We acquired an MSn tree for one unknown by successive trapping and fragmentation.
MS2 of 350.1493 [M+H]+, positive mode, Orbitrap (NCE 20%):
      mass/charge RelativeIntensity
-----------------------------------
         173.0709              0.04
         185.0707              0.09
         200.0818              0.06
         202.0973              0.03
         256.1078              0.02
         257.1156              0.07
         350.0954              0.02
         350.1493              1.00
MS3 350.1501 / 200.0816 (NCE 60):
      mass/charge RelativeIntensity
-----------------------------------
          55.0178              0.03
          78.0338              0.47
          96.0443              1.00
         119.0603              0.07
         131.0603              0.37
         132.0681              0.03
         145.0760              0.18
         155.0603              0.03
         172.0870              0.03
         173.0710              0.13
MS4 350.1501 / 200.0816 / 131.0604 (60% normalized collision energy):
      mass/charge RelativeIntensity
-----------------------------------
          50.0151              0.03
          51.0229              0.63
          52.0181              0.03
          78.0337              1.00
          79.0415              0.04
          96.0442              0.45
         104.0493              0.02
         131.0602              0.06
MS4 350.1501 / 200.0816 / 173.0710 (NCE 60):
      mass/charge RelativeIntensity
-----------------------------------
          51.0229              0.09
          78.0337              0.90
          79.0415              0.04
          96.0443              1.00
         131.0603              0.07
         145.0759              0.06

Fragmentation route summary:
C20H20N3O3+, minus C9H10O2 gives C11H10N3O+, minus C3H3NO gives C8H7N2+
C20H20N3O3+, minus C9H10O2 gives C11H10N3O+, minus CHN gives C10H9N2O+
- Formula: C20H19N3O3
- What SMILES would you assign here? CC(Oc1ccccc1)C(=O)N1CCc2nc3ccccn3c(=O)c2C1
